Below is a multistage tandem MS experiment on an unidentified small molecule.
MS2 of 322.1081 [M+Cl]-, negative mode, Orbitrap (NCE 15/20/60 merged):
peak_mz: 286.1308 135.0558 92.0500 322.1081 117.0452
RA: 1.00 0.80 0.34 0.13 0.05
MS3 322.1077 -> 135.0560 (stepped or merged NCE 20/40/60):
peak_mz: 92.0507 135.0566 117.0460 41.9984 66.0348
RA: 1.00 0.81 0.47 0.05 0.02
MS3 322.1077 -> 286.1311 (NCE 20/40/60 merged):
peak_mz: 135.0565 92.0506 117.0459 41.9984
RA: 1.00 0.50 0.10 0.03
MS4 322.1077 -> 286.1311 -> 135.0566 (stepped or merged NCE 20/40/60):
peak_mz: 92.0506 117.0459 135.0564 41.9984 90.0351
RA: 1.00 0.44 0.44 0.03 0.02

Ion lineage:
C14H17ClN5O2- -(C7H10ClN3O)-> C7H7N2O-
C14H17ClN5O2- -(ClH)-> C14H16N5O2- -(C7H9N3O)-> C7H7N2O-
{"formula": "C14H17N5O2", "smiles": "Cc1cc(CNC(=O)Nc2ccc(C(N)=O)cc2)n(C)n1"}
